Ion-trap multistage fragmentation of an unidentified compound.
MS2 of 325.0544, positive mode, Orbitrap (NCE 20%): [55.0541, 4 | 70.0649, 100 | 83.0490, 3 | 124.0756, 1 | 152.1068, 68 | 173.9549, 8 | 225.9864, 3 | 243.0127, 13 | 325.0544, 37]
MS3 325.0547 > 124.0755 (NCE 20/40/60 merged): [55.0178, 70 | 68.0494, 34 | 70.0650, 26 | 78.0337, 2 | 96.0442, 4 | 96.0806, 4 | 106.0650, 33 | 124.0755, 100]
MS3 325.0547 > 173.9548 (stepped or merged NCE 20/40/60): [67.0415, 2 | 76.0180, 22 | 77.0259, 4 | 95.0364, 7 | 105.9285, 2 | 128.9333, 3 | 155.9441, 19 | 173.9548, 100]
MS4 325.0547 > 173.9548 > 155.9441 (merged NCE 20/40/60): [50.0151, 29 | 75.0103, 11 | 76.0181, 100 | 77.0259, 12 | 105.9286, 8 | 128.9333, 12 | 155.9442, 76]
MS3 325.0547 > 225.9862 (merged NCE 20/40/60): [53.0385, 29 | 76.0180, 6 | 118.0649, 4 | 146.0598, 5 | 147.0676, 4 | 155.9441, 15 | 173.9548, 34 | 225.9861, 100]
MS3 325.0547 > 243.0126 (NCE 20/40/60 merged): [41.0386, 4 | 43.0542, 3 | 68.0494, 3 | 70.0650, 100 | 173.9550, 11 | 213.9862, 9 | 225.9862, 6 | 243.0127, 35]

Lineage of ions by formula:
C14H18BrN2O2+ -(C7H8BrNO)-> C7H10NO+
C14H18BrN2O2+ -(C9H13NO)-> C5H5BrNO+ -(H2O)-> C5H3BrN+
C14H18BrN2O2+ -(C5H9NO)-> C9H9BrNO+
C14H18BrN2O2+ -(C5H6O)-> C9H12BrN2O+
adduct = [M+H]+
formula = C14H17BrN2O2
smiles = C1CC(Oc2ccc(Br)cn2)CN1C(=O)C1CCC1
